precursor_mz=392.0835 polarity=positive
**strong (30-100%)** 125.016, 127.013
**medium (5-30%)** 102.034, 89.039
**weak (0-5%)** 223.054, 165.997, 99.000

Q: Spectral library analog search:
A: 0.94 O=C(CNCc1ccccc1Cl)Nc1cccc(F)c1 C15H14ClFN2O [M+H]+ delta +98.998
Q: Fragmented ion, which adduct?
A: [M+H]+
Q: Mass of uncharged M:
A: 391.0757
Q: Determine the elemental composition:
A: C18H18ClN3O3S
Q: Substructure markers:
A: 125.016 = chlorobenzyl
Q: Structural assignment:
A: CCN(CC(=O)NCc1ccc(Cl)cc1)S(=O)(=O)c1cccc(C#N)c1
Q: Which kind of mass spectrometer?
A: Bruker timsTOF Pro 2
Q: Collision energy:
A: stepped 20/40/60 eV
Q: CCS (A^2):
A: 196.8
